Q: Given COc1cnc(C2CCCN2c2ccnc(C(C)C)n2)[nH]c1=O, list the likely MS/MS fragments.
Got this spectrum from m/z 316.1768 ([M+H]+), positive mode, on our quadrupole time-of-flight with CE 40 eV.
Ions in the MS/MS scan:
121.0766 5 C7H9N2+
122.0841 6 C7H10N2+
136.0637 7
138.1032 15 C7H12N3+
148.0876 4 C8H10N3+
149.0962 4
150.1032 22 C8H12N3+
162.1034 10 C9H12N3+
163.0509 5 C8H7N2O2+
163.1110 10
164.0585 9
176.1160 9
179.0821 25 C9H11N2O2+
190.1346 100 C11H16N3+
220.1088 4
247.1196 7
260.1150 17 C12H14N5O2+
273.1594 4
301.1539 10 C15H19N5O2+
316.1776 31 C16H22N5O2+
CCS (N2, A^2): 173.8
